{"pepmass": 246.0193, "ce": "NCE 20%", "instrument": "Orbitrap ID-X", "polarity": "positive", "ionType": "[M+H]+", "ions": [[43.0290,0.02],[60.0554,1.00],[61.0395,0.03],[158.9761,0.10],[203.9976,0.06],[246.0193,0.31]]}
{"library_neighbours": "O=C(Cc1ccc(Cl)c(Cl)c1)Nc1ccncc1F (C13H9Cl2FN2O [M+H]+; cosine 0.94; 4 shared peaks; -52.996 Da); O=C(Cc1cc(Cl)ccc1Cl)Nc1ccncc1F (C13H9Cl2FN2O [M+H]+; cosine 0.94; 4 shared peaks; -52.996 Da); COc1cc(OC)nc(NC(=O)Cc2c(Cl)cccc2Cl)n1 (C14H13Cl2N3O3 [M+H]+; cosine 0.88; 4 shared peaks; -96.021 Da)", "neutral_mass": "245.0123", "formula": "C9H9Cl2N3O", "fragments": "158.9761 C7H5Cl2+, 60.0554 CH6N3+", "name": "guanfacine", "smiles": "NC(N)=NC(=O)Cc1c(Cl)cccc1Cl"}
